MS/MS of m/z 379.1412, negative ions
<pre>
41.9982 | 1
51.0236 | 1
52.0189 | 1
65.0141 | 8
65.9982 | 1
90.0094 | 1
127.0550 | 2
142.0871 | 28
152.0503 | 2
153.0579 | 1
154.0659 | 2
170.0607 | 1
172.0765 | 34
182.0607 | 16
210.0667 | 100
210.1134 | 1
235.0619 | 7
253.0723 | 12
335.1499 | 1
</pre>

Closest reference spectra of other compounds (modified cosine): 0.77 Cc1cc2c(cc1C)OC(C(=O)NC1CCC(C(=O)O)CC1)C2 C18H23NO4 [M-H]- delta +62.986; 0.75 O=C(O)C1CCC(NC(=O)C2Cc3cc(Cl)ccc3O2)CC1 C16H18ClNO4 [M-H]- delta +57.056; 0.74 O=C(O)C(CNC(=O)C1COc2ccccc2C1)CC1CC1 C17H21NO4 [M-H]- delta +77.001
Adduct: [M-H]-
Which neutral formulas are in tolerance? C20H20N4O4 (+0.1 ppm), C16H24F3N2O3P (+2.1 ppm), C14H26Cl2N6O2 (-2.5 ppm), C19H24O8 (+3.6 ppm); 54 CHNOPSFCl formulas within 5 ppm
Molecular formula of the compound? C20H20N4O4
Predicted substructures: carboxylic acid; amide; benzene ring; pyrazole; pyrimidine
Translate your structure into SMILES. O=C(NC1CCCCC1C(=O)O)c1c[nH]n2c(=O)cc(-c3ccccc3)nc12
MS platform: Orbitrap ID-X
Energy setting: NCE 60%
